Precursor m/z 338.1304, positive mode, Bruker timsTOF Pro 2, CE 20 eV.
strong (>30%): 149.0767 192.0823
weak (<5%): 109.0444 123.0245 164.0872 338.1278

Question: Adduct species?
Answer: [M+H]+
Question: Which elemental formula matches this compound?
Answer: C19H16FN3O2
Question: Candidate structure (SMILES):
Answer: C(=O)(C(=O)Nc1cccc(C#N)c1)N1CCC(c2cccc(F)c2)C1
